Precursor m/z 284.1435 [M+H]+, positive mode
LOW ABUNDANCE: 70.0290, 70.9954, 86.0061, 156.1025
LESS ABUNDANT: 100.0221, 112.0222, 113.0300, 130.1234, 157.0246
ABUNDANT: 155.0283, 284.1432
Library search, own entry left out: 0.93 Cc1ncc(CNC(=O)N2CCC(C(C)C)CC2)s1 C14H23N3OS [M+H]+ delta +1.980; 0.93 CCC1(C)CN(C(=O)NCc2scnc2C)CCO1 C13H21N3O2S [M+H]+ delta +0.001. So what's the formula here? C13H21N3O2S. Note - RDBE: 5. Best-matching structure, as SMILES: CCC1(C)CN(C(=O)NCc2cnc(C)s2)CCO1. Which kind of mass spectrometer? Bruker timsTOF Pro 2. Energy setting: 20/40/60 eV combined. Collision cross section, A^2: 171.1.
